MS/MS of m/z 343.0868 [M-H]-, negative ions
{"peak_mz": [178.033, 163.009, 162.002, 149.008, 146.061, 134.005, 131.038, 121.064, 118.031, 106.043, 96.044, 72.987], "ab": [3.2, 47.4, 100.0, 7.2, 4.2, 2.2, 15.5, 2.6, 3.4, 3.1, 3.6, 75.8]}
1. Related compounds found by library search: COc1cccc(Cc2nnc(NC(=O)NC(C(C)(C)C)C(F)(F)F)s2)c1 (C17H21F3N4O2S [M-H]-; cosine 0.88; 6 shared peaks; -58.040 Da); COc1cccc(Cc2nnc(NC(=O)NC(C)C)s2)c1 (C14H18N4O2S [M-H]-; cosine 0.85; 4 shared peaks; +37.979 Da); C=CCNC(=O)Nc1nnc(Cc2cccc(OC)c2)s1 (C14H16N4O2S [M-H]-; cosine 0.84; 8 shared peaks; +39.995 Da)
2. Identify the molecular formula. C16H16N4O3S
3. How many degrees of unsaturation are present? 11
4. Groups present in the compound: methoxy; urea; benzene ring; furan
5. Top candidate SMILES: COc1cccc(Cc2nnc(NC(=O)NCc3ccco3)s2)c1
6. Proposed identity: 1-[(furan-2-yl)methyl]-3-{5-[(3-methoxyphenyl)methyl]-1,3,4-thiadiazol-2-yl}urea
7. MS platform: Bruker timsTOF Pro 2
8. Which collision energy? 60 eV
9. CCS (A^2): 277.1
